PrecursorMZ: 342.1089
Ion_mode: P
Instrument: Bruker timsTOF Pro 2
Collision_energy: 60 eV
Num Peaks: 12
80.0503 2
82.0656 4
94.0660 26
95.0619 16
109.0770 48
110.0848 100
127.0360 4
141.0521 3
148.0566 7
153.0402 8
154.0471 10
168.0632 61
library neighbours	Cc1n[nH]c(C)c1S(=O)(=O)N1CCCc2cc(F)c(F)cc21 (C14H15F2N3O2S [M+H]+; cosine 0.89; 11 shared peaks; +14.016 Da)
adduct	[M+H]+
neutral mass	341.1010
candidate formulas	C15H17F2N3O2S (+2.0 ppm), C15H20FN3OS2 (-4.6 ppm), C14H19N3O5S (-8.6 ppm); 81 CHNOPSFCl formulas within 10 ppm
formula	C15H17F2N3O2S
fragments	168.0632 C9H8F2N+, 154.0471 C8H6F2N+, 127.0360 C7H5F2+, 110.0848 C6H10N2+
smiles	Cc1nn(C)c(C)c1S(=O)(=O)N1CCCc2cc(F)c(F)cc21
